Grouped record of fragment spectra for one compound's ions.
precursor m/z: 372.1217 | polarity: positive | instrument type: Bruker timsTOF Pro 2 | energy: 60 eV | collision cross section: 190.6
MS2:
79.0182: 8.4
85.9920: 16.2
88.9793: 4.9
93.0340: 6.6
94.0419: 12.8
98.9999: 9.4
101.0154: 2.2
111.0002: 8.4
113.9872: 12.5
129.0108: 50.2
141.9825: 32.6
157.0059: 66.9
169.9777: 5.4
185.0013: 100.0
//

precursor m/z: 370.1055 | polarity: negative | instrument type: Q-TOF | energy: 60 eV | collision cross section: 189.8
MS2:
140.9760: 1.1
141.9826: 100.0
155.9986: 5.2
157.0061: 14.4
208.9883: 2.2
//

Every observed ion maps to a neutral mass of 371.1144 from 372.1217 as [M+H]+, 371.1128 from 370.1055 as [M-H]-.
FORMULA	C17H22ClNO6
FRAGMENTS	from the [M+H]+ precursor, 185.0013 C8H6ClO3+; 157.0059 C7H6ClO2+; 129.0108 C6H6ClO+; 111.0002 C6H4Cl+; 79.0182 C5H3O+
SMILES	c1c(C(=O)N2CCOCC2C(=O)O)cc(Cl)c(OCC(C)C)c1OC
NAME	4-[3-chloro-5-methoxy-4-(2-methylpropoxy)benzoyl]morpholine-3-carboxylic acid
